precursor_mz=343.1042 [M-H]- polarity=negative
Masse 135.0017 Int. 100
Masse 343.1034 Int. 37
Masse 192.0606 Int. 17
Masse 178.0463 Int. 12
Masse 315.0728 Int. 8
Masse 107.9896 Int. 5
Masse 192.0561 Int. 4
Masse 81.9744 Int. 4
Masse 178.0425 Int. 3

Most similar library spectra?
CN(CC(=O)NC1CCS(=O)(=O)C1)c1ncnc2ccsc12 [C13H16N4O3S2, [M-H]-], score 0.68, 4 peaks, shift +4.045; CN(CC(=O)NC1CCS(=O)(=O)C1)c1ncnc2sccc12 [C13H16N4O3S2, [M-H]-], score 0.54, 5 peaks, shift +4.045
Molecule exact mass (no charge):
344.1107
Top-ranked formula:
C17H17FN4OS
Precursor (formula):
C17H16FN4OS-
Connectivity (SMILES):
CCN(CC(=O)NCc1ccc(F)cc1)c1ncnc2ccsc12
Which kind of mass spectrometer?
Bruker timsTOF Pro 2
Energy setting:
20/40/60 eV combined
CCS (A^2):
179.0
